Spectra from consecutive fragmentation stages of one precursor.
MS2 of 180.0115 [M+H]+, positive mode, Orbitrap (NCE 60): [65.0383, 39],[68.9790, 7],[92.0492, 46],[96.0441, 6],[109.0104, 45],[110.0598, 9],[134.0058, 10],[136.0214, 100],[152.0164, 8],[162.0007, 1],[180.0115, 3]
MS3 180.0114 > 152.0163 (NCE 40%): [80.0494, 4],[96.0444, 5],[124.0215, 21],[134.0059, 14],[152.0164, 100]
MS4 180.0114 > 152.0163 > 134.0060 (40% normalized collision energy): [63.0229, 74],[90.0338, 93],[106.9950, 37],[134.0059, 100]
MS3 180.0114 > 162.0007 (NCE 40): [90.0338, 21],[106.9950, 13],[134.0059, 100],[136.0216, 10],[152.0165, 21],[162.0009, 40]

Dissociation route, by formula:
C8H6NO2S+ -(CO)-> C7H6NOS+ -(H2O)-> C7H4NS+
C8H6NO2S+ -(H2O)-> C8H4NOS+
Formula: C8H5NO2S
Smiles: O=C(O)c1cc2cccnc2s1
